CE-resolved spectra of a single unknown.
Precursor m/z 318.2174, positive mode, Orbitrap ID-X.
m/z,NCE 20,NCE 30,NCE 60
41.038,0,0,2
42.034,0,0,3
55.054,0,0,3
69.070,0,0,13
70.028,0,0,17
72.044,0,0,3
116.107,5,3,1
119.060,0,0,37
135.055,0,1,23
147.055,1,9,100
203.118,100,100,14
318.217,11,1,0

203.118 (C12H15N2O+) is most intense at low collision energy but is overtaken by 147.055 (C8H7N2O+) at high collision energy.
{"adduct": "[M+H]+", "fragments": "203.118 C12H15N2O+; 147.055 C8H7N2O+; 135.055 C7H7N2O+; 119.060 C7H7N2+; 70.028 C3H4NO+; 69.070 C5H9+", "formula": "C18H27N3O2", "smiles": "C1CCCN(c2ccccc2NC(=O)N2CCOCC(C)C2)C1"}
